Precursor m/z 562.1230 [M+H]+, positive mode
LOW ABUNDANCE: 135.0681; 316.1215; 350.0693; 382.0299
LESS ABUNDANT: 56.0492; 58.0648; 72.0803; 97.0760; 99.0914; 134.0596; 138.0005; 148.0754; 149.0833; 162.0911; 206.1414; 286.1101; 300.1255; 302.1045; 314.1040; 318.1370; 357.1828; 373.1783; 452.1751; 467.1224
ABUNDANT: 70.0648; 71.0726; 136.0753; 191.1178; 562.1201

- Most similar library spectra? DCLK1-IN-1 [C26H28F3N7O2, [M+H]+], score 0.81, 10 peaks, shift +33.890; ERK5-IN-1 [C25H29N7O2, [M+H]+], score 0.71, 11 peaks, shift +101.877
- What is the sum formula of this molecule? C23H28BrN7O3S
- Write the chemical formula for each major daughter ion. 206.1414 C12H18N2O+, 191.1178 C11H15N2O+, 162.0911 C10H12NO+, 149.0833 C9H11NO+, 136.0753 C8H10NO+, 71.0726 C4H9N+, 70.0648 C4H8N+, 58.0648 C3H8N+
- Chemical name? ALK inhibitor 1
- Give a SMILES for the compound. CNS(=O)(=O)c1ccccc1Nc1nc(Nc2ccc(N3CCN(C)CC3)cc2OC)ncc1Br
- Which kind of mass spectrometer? Orbitrap ID-X
- Collision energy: merged NCE 20/45/60
